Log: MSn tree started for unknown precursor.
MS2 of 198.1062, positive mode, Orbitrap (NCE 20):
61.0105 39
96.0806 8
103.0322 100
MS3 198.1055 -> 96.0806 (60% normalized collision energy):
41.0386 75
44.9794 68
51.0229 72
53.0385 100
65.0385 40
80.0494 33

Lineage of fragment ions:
C9H16N3S+ -(C3H6N2S)-> C6H10N+
Selected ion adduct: [M+H]+. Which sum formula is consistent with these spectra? C9H15N3S. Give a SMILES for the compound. C#CC(C)(C)N1CN=C(SC)NC1.
